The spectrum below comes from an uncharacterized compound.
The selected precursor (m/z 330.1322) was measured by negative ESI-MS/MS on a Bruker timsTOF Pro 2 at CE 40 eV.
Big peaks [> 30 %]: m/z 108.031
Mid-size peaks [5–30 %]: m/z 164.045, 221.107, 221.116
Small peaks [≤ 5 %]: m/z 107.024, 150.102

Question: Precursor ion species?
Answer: [M-H]-
Question: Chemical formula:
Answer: C14H17N7O3
Question: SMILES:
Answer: Cc1ocnc1C(=O)NC(CC(C)C)c1nc(-c2nnc[nH]2)no1
